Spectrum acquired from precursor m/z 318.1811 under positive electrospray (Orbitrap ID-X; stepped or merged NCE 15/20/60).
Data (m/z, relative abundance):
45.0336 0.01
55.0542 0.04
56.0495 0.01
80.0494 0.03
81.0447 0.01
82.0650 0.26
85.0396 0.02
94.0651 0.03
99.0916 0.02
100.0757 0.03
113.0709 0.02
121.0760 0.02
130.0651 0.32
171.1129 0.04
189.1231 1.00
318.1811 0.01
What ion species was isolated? [M+H]+. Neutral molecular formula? C17H23N3O3. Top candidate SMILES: COCC(=O)NC1CC(CO)N(Cc2c[nH]c3ccccc23)C1.
